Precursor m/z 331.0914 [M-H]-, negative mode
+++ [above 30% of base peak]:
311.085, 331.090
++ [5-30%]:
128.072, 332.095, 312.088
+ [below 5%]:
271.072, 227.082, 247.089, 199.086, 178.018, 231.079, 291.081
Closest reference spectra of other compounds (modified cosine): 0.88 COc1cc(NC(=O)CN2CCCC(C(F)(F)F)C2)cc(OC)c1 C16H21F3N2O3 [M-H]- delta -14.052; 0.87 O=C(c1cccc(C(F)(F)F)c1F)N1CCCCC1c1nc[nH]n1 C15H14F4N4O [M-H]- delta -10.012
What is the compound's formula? C14H15F3N2O4
Precursor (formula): C14H14F3N2O4-
Give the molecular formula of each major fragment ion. 311.085 C14H13F2N2O4-, 271.072 C14H11N2O4-, 128.072 C6H10NO2-
Candidate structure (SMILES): O=C(O)C1CCN(C(=O)c2ncccc2OCC(F)(F)F)CC1
Which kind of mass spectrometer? Bruker timsTOF Pro 2
Which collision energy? 20 eV
Collision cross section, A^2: 185.6
